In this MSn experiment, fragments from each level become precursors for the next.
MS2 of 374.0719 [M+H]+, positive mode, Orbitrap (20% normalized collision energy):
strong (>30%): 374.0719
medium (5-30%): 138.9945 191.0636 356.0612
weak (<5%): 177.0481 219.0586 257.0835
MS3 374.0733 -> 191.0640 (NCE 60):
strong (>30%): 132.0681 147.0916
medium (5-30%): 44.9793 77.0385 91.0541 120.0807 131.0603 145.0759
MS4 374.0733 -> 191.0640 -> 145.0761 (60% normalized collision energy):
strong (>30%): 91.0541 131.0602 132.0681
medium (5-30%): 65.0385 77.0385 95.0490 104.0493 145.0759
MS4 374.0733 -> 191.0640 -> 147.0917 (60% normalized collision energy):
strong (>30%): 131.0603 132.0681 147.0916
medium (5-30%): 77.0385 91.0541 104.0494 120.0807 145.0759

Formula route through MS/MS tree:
C18H17ClN3O2S+ -(C8H6ClNO2)-> C10H11N2S+ -(CH2S)-> C9H9N2+
C18H17ClN3O2S+ -(C8H6ClNO2)-> C10H11N2S+ -(CS)-> C9H11N2+
Neutral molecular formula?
C18H16ClN3O2S
2D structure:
Cc1ccc(C)c(N2C(=O)CSC2=NNC(=O)c2ccccc2Cl)c1
